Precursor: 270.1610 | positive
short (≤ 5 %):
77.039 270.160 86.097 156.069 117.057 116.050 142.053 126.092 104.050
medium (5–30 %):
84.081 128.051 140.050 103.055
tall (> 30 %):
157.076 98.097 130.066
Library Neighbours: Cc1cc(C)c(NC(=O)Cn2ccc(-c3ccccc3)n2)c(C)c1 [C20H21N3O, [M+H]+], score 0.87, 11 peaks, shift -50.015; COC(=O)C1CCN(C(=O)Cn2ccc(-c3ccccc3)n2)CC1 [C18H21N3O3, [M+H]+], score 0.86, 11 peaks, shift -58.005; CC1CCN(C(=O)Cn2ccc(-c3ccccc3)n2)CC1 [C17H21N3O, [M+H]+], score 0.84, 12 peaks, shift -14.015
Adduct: [M+H]+
Formula: C16H19N3O
Groups: amide, benzene ring, piperidine, pyrazole
Smiles: O=C(Cn1ccc(-c2ccccc2)n1)N1CCCCC1
Instrument: Bruker timsTOF Pro 2
Collision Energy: 40 eV
Ccs: 165.6
